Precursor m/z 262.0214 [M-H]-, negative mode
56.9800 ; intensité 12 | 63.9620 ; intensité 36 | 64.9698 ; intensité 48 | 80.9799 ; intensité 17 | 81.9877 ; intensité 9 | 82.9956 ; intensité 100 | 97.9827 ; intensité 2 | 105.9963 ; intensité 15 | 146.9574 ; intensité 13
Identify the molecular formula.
C9H13NO4S2
For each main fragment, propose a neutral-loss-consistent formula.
146.9574 C4H3O2S2-; 105.9963 C2H4NO2S-; 82.9956 C4H3S-; 81.9877 C4H2S-; 80.9799 C4HS-; 64.9698 HO2S-; 63.9620 O2S-
Which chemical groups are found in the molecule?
carboxylic acid, sulfonamide, thiophene
Assigned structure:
CCN(CC)S(=O)(=O)c1csc(C(=O)O)c1
Which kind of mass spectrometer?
Orbitrap ID-X
CE:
NCE 60%
